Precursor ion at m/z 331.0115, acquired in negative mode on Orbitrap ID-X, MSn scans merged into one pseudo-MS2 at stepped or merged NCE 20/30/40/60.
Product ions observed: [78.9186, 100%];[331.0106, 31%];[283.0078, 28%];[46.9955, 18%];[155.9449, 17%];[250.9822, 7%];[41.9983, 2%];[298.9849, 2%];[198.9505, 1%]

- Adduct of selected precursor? [M-H]-
- Formula: C12H17BrN2O2S
- Proposed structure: COC(CCSC)CNC(=O)c1cncc(Br)c1
